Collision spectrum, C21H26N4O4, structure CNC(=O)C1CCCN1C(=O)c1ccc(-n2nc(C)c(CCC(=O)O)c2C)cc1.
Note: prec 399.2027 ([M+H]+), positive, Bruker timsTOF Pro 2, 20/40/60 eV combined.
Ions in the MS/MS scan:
above 30% of base peak: 271.1087 [C15H15N2O3+] | 5-30%: 183.0921 [C12H11N2+],184.1001 [C12H12N2+],368.1619 [C20H22N3O4+],399.2038 [C21H27N4O4+] | below 5%: 170.0846 [C11H10N2+],243.1128 [C14H15N2O2+],340.1666 [C19H22N3O3+]
CCS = 201.7
